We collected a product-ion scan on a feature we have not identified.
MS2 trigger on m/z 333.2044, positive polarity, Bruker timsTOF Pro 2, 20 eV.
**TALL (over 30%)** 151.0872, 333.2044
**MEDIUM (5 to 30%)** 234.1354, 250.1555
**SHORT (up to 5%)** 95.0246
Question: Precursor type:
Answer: [M+H]+
Question: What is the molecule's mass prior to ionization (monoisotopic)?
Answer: 332.1961
Question: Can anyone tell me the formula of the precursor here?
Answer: C16H25N6O2+
Question: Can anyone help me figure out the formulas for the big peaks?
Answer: 250.1555 C13H20N3O2+; 151.0872 C8H11N2O+
Question: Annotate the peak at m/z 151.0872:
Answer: C8H11N2O+
Question: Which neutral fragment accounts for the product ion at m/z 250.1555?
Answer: C3H5N3
Question: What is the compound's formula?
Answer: C16H24N6O2
Question: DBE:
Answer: 8
Question: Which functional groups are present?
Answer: amide; methoxy; pyrrolidine; pyrazole
Question: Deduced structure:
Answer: COC1CC(c2nncn2C)N(C(=O)c2cnn(CC(C)C)c2)C1
Question: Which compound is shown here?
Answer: 3-[(2S,4R)-4-methoxy-1-[1-(2-methylpropyl)-1H-pyrazole-4-carbonyl]pyrrolidin-2-yl]-4-methyl-4H-1,2,4-triazole
